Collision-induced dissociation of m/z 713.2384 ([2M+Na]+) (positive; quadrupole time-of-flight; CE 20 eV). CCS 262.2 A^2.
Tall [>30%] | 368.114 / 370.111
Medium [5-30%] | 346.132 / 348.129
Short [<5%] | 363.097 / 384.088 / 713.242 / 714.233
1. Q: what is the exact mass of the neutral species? 345.1244
2. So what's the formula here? C18H20ClN3O2
3. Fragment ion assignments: 368.114 C18H20ClN3NaO2+
